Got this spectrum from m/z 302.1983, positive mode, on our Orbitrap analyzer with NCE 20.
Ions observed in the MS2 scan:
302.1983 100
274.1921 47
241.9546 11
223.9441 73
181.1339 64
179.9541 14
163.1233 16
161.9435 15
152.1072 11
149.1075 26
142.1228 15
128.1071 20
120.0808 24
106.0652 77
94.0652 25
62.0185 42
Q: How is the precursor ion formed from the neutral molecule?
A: [M+H]+
Q: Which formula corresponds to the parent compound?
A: C16H23N5O
Q: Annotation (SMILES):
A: c1cccnc1CCn1cc(CN2CCC(OC)CC2)nn1
